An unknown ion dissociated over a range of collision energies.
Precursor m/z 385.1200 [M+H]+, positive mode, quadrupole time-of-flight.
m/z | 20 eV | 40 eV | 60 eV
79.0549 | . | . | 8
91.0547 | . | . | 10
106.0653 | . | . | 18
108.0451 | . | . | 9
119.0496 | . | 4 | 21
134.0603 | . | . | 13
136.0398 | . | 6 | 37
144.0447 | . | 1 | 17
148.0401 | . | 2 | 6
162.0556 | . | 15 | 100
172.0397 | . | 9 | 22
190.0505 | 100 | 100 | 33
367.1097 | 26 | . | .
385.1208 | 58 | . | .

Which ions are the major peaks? 367.1097 C20H16FN2O4+; 172.0397 C10H6NO2+; 144.0447 C9H6NO+; 136.0398 C7H6NO2+; 134.0603 C8H8NO+; 119.0496 C8H7O+; 106.0653 C7H8N+; 91.0547 C7H7+
Empirical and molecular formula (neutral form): C20H17FN2O5
Output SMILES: CC1Oc2c(cccc2C(=O)N2CCc3c(F)ccc(C(=O)O)c3C2)NC1=O
